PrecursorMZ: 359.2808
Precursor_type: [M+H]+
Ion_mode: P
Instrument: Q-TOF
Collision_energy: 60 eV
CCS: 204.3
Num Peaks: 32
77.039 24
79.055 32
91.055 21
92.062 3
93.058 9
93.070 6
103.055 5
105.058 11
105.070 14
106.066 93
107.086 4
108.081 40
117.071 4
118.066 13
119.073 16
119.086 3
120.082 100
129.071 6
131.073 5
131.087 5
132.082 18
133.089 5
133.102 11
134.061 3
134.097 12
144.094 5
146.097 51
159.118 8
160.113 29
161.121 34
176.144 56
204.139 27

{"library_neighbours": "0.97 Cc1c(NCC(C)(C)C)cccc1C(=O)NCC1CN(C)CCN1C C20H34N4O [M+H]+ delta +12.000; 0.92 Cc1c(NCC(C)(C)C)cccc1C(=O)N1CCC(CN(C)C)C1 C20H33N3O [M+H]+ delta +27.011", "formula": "C21H34N4O", "fragments": "176.144 C12H18N+; 161.121 C11H15N+; 160.113 C11H14N+; 146.097 C10H12N+; 120.082 C8H10N+; 108.081 C7H10N+; 106.066 C7H8N+; 79.055 C6H7+", "smiles": "Cc1c(NCC(C)(C)C)cccc1C(=O)N1CCN(C2CCNC2)CC1"}
